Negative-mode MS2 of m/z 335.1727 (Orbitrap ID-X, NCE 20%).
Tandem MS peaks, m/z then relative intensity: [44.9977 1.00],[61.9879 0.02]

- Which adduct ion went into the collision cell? [M+HCOO]-
- Formulas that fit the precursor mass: C15H22N4O2 (+0.8 ppm), C8H22N10S (-1.6 ppm), C15H30OS2 (+2.4 ppm); 6 CHNOPSFCl formulas within 5 ppm
- So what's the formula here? C15H22N4O2
- What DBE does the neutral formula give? 7
- Propose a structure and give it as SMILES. O=C(C1CCN(c2cnccn2)CC1)N1CCCC1CO
